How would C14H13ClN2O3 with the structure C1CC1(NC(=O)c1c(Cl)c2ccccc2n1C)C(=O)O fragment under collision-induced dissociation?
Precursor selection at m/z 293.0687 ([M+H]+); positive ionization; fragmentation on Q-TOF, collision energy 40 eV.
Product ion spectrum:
Dominant, >30% | 123.000, 164.027 [C9H7ClN+], 192.022 [C10H7ClNO+]
Ion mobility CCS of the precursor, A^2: 159.3
